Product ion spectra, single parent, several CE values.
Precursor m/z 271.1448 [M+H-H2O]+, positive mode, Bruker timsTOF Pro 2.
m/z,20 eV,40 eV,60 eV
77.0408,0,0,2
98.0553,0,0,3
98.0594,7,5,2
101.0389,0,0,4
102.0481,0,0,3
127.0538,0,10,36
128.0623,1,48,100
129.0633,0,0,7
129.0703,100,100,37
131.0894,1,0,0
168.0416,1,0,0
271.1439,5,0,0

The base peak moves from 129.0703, C10H9+, at the lowest energy to 128.0623, C10H8+, at the highest.
Assigned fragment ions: 129.0703 C10H9+, 128.0623 C10H8+, 127.0538 C10H7+. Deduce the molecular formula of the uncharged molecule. C16H20N2O3. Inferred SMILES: CN1C(=O)CCC1C(=O)NCC1(O)Cc2ccccc2C1. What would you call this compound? N-[(2-hydroxy-2,3-dihydro-1H-inden-2-yl)methyl]-1-methyl-5-oxopyrrolidine-2-carboxamide.
